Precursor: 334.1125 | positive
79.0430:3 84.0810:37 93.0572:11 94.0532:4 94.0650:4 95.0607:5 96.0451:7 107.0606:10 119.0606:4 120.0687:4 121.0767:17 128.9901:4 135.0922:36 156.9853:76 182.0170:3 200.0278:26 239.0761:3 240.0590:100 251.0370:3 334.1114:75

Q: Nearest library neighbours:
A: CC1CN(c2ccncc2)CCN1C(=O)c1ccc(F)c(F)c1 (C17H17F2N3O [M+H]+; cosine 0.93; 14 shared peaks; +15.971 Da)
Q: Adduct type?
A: [M+H]+
Q: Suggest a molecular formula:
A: C17H17ClFN3O
Q: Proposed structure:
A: CC1CN(c2ccncc2)CCN1C(=O)c1cc(F)cc(Cl)c1
Q: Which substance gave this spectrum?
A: 1-(3-chloro-5-fluorobenzoyl)-2-methyl-4-(pyridin-4-yl)piperazine
Q: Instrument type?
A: Bruker timsTOF Pro 2
Q: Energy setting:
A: 40 eV
Q: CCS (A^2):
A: 180.3
